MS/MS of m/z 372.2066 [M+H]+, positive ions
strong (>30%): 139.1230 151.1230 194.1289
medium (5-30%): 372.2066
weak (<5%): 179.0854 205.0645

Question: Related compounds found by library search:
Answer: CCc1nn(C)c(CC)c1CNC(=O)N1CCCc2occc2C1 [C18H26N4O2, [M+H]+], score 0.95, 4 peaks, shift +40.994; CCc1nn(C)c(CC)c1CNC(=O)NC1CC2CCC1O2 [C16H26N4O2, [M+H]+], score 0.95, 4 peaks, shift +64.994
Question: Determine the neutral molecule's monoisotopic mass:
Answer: 371.1991
Question: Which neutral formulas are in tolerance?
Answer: C16H29N5O3S (+0.6 ppm), C16H26F5N3O (-0.8 ppm), C13H27F2N5O5 (+3.5 ppm), C12H28F2N7O2P (-4.6 ppm); 25 CHNOPSFCl formulas within 5 ppm
Question: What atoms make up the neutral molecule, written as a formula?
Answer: C16H29N5O3S
Question: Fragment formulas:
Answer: 194.1289 C10H16N3O+, 151.1230 C9H15N2+, 139.1230 C8H15N2+
Question: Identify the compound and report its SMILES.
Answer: CCc1nn(C)c(CC)c1CNC(=O)N1CCC(CS(N)(=O)=O)CC1
Question: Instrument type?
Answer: Orbitrap ID-X
Question: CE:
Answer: NCE 30
